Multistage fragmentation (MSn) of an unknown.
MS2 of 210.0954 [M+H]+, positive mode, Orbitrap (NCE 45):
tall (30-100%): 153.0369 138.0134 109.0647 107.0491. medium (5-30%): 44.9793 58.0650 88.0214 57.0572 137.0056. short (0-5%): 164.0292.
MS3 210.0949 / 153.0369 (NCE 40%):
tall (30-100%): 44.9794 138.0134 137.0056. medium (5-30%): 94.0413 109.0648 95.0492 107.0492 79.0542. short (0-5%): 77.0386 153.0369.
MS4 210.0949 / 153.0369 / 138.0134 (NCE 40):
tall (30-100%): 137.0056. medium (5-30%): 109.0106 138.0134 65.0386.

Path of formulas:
C11H16NOS+, minus C3H7N gives C8H9OS+, minus CH3 gives C7H6OS+
Composition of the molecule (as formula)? C11H15NOS
Class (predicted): Organoheterocyclic compounds > Benzothiazepines
Molecular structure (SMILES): COc1ccc2c(c1)CN(C)CCS2
